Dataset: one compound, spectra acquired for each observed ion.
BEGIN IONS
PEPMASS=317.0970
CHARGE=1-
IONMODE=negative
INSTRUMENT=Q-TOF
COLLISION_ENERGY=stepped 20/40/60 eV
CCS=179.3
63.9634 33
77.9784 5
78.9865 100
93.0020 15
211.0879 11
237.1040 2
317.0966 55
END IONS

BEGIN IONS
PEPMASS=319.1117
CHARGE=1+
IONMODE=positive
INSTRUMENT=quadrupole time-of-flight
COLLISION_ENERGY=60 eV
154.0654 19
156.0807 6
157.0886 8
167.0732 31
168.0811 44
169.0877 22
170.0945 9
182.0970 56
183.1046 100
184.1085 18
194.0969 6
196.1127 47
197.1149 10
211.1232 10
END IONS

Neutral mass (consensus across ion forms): 318.1043 from 317.0970 as [M-H]-, 318.1044 from 319.1117 as [M+H]+
1. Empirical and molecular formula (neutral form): C16H18N2O3S
2. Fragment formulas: from the [M-H]- precursor, 211.0879 C13H11N2O-, 93.0020 C2H5O2S-, 78.9865 CH3O2S-, 77.9784 CH2O2S-, 63.9634 O2S-
3. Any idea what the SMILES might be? CS(=O)(=O)CCNC(=O)c1cc(C2CC2)nc2ccccc12
4. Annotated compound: 2-cyclopropyl-N-(2-methanesulfonylethyl)quinoline-4-carboxamide
